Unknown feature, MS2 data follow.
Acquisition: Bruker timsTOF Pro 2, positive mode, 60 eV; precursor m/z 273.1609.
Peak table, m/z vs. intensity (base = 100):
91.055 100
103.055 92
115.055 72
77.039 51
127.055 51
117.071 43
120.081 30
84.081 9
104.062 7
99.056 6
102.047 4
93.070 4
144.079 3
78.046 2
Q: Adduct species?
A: [M+H]+
Q: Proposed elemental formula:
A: C16H20N2O2
Q: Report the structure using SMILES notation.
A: O=C1CCN(CC2CC2)C(=O)C(Cc2ccccc2)N1
